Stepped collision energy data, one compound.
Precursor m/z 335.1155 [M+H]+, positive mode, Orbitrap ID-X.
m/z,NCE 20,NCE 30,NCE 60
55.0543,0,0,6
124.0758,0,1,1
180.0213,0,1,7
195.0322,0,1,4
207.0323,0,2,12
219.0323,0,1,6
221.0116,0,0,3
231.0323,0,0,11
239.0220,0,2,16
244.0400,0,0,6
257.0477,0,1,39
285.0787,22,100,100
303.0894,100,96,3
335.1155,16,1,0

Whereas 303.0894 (C16H16ClN2O2+) is the most intense fragment under gentle conditions, 285.0787 (C16H14ClN2O+) prevails under harsh ones.
{"fragments": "303.0894 C16H16ClN2O2+; 285.0787 C16H14ClN2O+; 257.0477 C14H10ClN2O+; 239.0220 C10H8ClN2O3+; 231.0323 C12H8ClN2O+; 207.0323 C10H8ClN2O+", "formula": "C17H19ClN2O3", "class": "Organoheterocyclic compounds > Quinolines and derivatives > Quinolones and derivatives", "smiles": "C(=O)(OC)c1c(NC2CCCCC2)c2cccc(Cl)c2[nH]c1=O", "name": "METHYL 8-CHLORO-4-(CYCLOHEXYLAMINO)-2-OXO-1,2-DIHYDROQUINOLINE-3-CARBOXYLATE"}
